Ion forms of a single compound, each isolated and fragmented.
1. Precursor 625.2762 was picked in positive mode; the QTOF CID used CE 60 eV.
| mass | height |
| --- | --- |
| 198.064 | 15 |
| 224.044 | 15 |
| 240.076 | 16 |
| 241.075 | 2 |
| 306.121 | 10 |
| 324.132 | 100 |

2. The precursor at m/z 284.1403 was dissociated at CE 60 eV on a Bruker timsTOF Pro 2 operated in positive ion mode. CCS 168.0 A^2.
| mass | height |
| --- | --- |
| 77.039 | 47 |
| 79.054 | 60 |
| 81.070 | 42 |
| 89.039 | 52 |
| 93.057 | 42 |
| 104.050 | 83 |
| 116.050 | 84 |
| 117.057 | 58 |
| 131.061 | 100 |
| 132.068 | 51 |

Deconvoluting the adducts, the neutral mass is 301.1435 from 625.2762 as [2M+Na]+, 301.1436 from 284.1403 as [M+H-H2O]+.
Question: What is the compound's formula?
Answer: C16H19N3O3
Question: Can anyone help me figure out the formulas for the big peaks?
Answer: from the [2M+Na]+ precursor, 324.132 C16H19N3NaO3+, 306.121 C16H17N3NaO2+, 240.076 C13H10N3O2+, 224.044 C10H7N3NaO2+, 198.064 C9H9N3NaO+
Question: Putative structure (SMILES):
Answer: O=C(CC1(O)CCCC1)Nc1cccc(-n2cc[nH]c2=O)c1
